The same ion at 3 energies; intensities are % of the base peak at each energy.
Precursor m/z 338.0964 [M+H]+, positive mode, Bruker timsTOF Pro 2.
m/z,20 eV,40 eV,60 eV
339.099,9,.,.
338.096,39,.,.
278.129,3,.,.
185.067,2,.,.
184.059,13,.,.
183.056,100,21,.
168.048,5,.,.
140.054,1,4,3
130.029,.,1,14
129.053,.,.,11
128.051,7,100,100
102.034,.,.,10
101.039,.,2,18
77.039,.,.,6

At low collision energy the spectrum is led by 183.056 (C11H7N2O+); at high energy, 128.051 (C9H6N+) takes over.
{"fragments": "183.056 C11H7N2O+; 128.051 C9H6N+", "formula": "C18H15N3O2S", "smiles": "N#Cc1ccc(-c2cnc(Cn3c4c(sc3=O)CCCC4)o2)cc1", "name": "4-{2-[(2-oxo-2,3,4,5,6,7-hexahydro-1,3-benzothiazol-3-yl)methyl]-1,3-oxazol-5-yl}benzonitrile"}
